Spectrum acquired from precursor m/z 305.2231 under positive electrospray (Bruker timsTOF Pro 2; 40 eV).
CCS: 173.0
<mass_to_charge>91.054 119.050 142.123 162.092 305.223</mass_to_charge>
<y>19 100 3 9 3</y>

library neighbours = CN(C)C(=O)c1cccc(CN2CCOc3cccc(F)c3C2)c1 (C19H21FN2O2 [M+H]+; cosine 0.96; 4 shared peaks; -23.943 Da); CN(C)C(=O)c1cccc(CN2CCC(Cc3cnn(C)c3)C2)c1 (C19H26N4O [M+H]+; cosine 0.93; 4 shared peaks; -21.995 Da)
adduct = [M+H]+
candidate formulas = C11H28N8S (+0.2 ppm), C15H29FN2O3 (-1.3 ppm), C18H28N2O2 (+2.5 ppm), C16H33O3P (-3.0 ppm), C15H32N2O2S (-8.6 ppm); 9 CHNOPSFCl formulas within 10 ppm
formula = C18H28N2O2
fragments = 162.092 C10H12NO+, 119.050 C8H7O+, 91.054 C7H7+
smiles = C(O)C1(C(C)C)CCN(Cc2cccc(C(=O)N(C)C)c2)C1
name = 3-{[3-(hydroxymethyl)-3-(propan-2-yl)pyrrolidin-1-yl]methyl}-N,N-dimethylbenzamide
